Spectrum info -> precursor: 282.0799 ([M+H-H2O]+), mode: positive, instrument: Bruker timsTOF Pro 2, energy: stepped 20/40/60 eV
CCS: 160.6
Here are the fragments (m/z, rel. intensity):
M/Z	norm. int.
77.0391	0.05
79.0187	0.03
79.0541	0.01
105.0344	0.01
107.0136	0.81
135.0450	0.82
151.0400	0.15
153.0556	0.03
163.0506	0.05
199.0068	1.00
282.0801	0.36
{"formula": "C13H17NO5S", "smiles": "CN(C1(CO)CC1)S(=O)(=O)c1ccc2c(c1)OCCO2"}
